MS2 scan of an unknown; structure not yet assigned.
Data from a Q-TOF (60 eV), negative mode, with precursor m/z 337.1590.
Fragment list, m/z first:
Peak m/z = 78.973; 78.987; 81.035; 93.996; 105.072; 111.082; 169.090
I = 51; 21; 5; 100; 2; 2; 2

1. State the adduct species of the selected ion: [M-H]-
2. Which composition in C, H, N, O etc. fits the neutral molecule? C17H26N2O3S
3. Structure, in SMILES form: c1ccc(C)cc1C1(CNC(=O)CCNS(C)(=O)=O)CCCC1
4. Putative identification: 3-methanesulfonamido-N-{[1-(3-methylphenyl)cyclopentyl]methyl}propanamide
